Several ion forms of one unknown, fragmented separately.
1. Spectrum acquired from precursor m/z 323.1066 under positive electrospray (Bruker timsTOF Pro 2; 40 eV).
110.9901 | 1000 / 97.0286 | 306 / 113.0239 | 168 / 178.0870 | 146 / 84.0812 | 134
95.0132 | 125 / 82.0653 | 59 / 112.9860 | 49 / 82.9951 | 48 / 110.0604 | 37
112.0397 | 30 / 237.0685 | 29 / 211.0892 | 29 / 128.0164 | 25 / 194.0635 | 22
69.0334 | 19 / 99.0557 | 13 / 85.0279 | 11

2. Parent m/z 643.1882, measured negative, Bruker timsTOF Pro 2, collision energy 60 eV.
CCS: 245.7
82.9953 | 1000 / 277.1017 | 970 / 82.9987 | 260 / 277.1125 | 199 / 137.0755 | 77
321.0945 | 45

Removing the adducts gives 322.0993 from 323.1066 as [M+H]+, 322.0977 from 643.1882 as [2M-H]-.
Question: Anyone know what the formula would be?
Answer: C15H18N2O4S
Question: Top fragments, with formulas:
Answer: from the [2M-H]- precursor, 277.1017 C14H17N2O2S-; 82.9953 C4H3S-
Question: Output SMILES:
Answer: O=C(NC1CCN(C(=O)C2(C(=O)O)CC2)CC1)c1ccsc1
Question: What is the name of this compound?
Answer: 1-[4-(thiophene-3-amido)piperidine-1-carbonyl]cyclopropane-1-carboxylic acid
